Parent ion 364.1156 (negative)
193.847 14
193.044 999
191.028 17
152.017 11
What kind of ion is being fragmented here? [M-H]-. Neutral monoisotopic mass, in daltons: 365.1232. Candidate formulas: C17H23N3O2S2 (-0.8 ppm), C10H25Cl2N5O5 (-1.1 ppm), C16H23Cl2F2N3 (-2.3 ppm); 100 CHNOPSFCl formulas within 10 ppm. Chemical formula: C17H23N3O2S2. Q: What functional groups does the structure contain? amide, thioether, piperidine, thiophene, pyrimidine. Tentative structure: [nH]1c(CSC(C)C(=O)N2CCCCC2)nc2sc(C)c(C)c2c1=O. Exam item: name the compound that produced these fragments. 5,6-dimethyl-2-({[1-oxo-1-(piperidin-1-yl)propan-2-yl]sulfanyl}methyl)-3H,4H-thieno[2,3-d]pyrimidin-4-one. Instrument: Bruker timsTOF Pro 2. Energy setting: 40 eV. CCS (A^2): 185.9.
